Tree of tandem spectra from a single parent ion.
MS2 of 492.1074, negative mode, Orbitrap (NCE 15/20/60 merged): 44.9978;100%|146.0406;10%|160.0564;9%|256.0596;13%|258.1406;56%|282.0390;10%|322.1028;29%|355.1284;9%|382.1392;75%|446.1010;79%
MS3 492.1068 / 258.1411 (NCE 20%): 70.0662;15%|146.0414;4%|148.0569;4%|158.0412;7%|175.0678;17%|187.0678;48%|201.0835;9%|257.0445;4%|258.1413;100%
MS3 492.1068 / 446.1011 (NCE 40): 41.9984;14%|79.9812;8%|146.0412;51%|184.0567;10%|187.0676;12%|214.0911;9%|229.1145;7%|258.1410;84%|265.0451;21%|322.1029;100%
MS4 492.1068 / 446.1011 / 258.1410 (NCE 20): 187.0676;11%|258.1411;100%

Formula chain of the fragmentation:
C22H23FN3O5S2-, minus C7H6O5S2 gives C15H17FN3-
C22H23FN3O5S2-, minus CH2O2 gives C21H21FN3O3S2-, minus C6H4O3S2 gives C15H17FN3-
Adduct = [M+HCOO]-
Formula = C21H22FN3O3S2
Smiles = CC1=C(c2ccc(F)cc2)S(=O)(=O)N=C1N1CCCN(C(=O)Cc2ccsc2)CC1
Name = 1-{4-[5-(4-FLUOROPHENYL)-4-METHYL-1,1-DIOXIDO-3-ISOTHIAZOLYL]-1,4-DIAZEPAN-1-YL}-2-(3-THIENYL)ETHANONE
